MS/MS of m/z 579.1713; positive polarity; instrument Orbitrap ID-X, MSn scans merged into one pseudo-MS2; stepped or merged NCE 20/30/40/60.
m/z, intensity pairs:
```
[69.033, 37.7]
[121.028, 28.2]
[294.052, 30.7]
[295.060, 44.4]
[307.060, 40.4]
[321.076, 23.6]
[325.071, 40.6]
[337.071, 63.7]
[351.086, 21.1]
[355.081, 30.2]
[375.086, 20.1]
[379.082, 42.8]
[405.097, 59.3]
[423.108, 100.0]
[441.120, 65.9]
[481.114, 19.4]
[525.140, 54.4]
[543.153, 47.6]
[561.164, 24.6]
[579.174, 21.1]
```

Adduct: [M+H]+
Neutral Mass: 578.1636
Formula: C27H30O14
Precursor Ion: C27H31O14+
Fragments: 525.140 C27H25O11+; 441.120 C23H21O9+; 423.108 C23H19O8+; 405.097 C23H17O7+; 337.071 C19H13O6+
Np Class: Shikimates and Phenylpropanoids; Flavonoids; Flavones
Groups: phenol, alcohol, benzene ring
Smiles: CC1OC(c2c(O)c(C3OC(CO)C(O)C(O)C3O)c3oc(-c4ccc(O)cc4)cc(=O)c3c2O)C(O)C(O)C1O
Name: Isoviolanthin
Main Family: Marattiaceae
